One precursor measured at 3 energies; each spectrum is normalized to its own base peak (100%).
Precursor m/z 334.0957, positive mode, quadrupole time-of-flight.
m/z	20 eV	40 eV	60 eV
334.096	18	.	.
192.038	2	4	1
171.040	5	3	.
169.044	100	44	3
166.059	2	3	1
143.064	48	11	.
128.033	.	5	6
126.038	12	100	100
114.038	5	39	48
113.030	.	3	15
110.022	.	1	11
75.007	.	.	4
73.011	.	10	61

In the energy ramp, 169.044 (C7H9N2OS+) starts as the base peak and 126.038 (C6H8NS+) ends as it.
Q: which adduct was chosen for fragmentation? [M+H]+. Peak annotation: 169.044 C7H9N2OS+; 126.038 C6H8NS+; 114.038 C5H8NS+. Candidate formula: C12H14F3N5OS. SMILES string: Cc1cnc(CCNC(=O)Nc2cnn(CC(F)(F)F)c2)s1.
